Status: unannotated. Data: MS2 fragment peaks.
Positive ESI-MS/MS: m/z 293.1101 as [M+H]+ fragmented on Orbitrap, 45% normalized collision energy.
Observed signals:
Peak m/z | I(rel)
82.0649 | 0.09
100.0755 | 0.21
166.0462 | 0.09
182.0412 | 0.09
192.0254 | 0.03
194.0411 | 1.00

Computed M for [M+H]+: 293.1101 - 1.0073 = 292.1028
My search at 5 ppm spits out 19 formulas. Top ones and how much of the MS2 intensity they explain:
C10H20N4O2S2 +0.2 ppm, 100%
C6H16F3N6O2P +1.3 ppm, 100%
C15H14F2N2O2 +1.7 ppm, 100%
C9H16N4O7 +3.2 ppm, 100%
Both C15H14F2N2O2 and C9H16N4O7 account for the product ions equally. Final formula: C15H14F2N2O2 (+1.7 ppm, RDBE 9).
Top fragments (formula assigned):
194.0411 C10H6F2NO+, loss of C5H9NO
192.0254 C10H4F2NO+, loss of C5H11NO
166.0462 C9H6F2N+, loss of C6H9NO2
100.0755 C5H10NO+, loss of C10H5F2NO
82.0649 C5H8N+, loss of C10H7F2NO2
Which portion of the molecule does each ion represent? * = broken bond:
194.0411 *C(=O)c1cnc2c(F)ccc(F)c2c1
192.0254 *C(=O)c1cnc2c(F)ccc(F)c2c1
166.0462 *c1cnc2c(F)ccc(F)c2c1
100.0755 *N1CCCC(O)C1
Solution: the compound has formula C15H14F2N2O2 and SMILES c12cc(C(=O)N3CCCC(O)C3)cnc1c(F)ccc2F.
